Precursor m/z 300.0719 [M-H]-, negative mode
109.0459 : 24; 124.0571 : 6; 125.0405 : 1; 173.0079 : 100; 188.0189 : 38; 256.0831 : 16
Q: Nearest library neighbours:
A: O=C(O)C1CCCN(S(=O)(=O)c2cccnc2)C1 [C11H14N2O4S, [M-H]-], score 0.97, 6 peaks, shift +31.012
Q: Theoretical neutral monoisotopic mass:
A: 301.0784
Q: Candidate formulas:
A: C7H20N5O2PS2 (-1.4 ppm), C13H16FNO4S (+2.6 ppm), C8H17ClFN5O2S (+5.4 ppm), C13H13F2NO5 (+10.0 ppm); 43 CHNOPSFCl formulas within 10 ppm
Q: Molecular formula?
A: C13H16FNO4S
Q: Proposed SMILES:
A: Cc1cc(S(=O)(=O)N2CCC(C)(C(=O)O)C2)ccc1F
Q: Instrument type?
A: Bruker timsTOF Pro 2
Q: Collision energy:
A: 40 eV
Q: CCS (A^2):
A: 161.3
